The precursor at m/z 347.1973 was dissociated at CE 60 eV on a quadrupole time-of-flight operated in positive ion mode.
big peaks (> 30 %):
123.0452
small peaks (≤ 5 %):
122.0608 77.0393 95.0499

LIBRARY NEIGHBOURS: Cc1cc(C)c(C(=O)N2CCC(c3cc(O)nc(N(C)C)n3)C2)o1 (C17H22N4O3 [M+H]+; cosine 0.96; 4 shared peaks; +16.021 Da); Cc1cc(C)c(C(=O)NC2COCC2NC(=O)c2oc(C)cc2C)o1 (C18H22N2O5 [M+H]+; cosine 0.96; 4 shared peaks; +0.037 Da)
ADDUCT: [M+H]+
CANDIDATE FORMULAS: C12H26N8O2S (+0.2 ppm), C19H26N2O4 (+2.2 ppm), C16H30ClF3O2 (+4.0 ppm), C14H24F2N6O2 (-8.3 ppm); 39 CHNOPSFCl formulas within 10 ppm
FORMULA: C19H26N2O4
PRECURSOR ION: C19H27N2O4+
FRAGMENTS: 123.0452 C7H7O2+
SMILES: Cc1cc(C)c(C(=O)NCC(NC(=O)c2oc(C)cc2C)C(C)C)o1
